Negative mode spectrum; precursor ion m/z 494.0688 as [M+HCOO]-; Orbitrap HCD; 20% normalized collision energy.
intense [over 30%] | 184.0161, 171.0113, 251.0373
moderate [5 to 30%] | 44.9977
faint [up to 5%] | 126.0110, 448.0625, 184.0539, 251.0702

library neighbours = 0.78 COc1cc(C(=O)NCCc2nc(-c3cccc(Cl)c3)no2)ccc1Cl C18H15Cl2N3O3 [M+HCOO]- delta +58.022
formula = C21H20ClNO6S
fragments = 251.0373 C12H11O4S-; 171.0113 C7H7O3S-
smiles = COc1ccc(S(=O)(=O)C(CNC(=O)COc2ccc(Cl)cc2)c2ccco2)cc1
